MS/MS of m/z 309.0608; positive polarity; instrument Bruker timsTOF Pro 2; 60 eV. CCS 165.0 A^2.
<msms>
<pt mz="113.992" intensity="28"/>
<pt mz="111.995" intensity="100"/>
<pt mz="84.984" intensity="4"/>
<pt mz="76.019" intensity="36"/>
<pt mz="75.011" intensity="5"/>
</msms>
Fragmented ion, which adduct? [M+H]+
Which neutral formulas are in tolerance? C15H16O3S2 (-1.8 ppm), C15H11ClF2N2O (+2.4 ppm), C10H16F4O2S2 (+2.4 ppm), C8H14ClN6O3P (-5.9 ppm); 74 CHNOPSFCl formulas within 10 ppm
State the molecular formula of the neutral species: C15H11ClF2N2O
Ion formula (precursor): C15H12ClF2N2O+
Q: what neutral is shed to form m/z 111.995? C10H9F2NO
Groups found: amide, benzene ring, pyridine, aryl fluoride, aryl chloride
Molecular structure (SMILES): O=C(c1ccc(Cl)cn1)N1CCCc2c(F)cc(F)cc21
